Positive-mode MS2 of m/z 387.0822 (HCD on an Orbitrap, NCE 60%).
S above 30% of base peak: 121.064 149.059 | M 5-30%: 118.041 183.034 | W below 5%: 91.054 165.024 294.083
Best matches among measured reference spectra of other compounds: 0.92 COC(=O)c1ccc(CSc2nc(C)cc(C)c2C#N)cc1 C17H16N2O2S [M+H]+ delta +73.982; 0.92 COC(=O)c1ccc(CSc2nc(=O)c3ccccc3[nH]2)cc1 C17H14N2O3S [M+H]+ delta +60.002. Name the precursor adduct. [M+H]+. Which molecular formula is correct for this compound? C19H18N2O3S2. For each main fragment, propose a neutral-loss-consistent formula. 149.059 C9H9O2+; 121.064 C8H9O+; 118.041 C8H6O+; 91.054 C7H7+. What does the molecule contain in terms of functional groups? ester; methoxy; thioether; benzene ring; thiophene; pyrimidine. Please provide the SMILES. COC(=O)c1ccc(CSc2nc3sc4c(c3c(=O)n2C)CCC4)cc1.
